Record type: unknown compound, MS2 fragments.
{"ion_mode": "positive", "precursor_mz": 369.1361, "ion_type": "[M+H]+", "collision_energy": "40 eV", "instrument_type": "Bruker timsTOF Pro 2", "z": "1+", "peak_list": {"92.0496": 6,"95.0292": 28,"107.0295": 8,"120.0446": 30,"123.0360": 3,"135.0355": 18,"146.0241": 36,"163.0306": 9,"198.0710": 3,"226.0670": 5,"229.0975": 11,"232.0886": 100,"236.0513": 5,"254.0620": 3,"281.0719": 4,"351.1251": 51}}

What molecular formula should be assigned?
C19H17FN4O3
Top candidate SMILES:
CC(C)c1nc(C(=O)Nc2ccccc2C(=O)O)nn1-c1cccc(F)c1
